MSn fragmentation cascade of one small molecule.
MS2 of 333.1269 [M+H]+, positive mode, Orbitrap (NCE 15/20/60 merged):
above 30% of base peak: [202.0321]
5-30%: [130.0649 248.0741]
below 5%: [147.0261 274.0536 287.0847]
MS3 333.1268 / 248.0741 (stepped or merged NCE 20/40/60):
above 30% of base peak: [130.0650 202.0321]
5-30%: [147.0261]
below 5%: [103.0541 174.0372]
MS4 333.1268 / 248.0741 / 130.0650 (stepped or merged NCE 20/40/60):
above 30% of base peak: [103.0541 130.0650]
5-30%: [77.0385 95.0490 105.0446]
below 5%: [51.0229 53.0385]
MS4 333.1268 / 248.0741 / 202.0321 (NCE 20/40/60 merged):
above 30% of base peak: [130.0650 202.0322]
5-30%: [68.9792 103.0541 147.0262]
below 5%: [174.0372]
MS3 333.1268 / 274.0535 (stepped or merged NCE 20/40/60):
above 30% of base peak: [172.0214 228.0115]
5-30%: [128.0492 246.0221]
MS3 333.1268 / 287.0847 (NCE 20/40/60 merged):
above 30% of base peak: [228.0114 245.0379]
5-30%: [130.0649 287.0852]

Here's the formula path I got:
C17H21N2O3S+, minus C4H7NO gives C13H14NO2S+, minus C2H6O gives C11H8NOS+
C17H21N2O3S+, minus C3H9N gives C14H12NO3S+
C17H21N2O3S+, minus C2H6O gives C15H15N2O2S+
1. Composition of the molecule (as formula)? C17H20N2O3S
2. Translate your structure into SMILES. CCCNC(=O)Nc1cc(-c2ccccc2)sc1C(=O)OCC
